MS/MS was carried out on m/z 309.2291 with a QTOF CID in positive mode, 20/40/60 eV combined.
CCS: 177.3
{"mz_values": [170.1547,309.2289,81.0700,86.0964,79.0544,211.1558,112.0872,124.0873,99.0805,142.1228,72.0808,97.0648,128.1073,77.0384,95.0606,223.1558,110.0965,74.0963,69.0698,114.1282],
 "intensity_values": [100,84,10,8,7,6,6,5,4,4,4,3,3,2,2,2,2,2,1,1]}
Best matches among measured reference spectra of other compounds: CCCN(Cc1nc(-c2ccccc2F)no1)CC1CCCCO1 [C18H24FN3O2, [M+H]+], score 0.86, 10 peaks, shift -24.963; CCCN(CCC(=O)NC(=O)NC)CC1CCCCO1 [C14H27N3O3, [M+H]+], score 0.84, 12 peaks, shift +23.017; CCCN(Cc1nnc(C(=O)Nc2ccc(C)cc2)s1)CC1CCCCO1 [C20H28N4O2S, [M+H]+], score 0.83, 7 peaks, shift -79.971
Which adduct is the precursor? [M+H]+
How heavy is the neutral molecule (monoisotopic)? 308.2212
Predicted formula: C16H28N4O2
Ion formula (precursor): C16H29N4O2+
Q: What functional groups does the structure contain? amide, tertiary amine, pyrazole
2D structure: CCCN(CC(=O)Nc1c(C)n[nH]c1C)CC1CCCCO1
